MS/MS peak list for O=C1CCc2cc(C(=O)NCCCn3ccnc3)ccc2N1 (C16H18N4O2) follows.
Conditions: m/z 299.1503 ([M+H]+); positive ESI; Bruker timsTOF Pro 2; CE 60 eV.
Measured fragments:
m/z = 77.039; 91.054; 104.050; 117.058; 118.066; 132.045; 146.060; 174.055
RelativeIntensity = 3; 17; 10; 16; 58; 3; 42; 100
ann = C6H5+; C7H7+; C7H6N+; C8H7N+; C8H8N+; C8H6NO+; C9H8NO+; C10H8NO2+
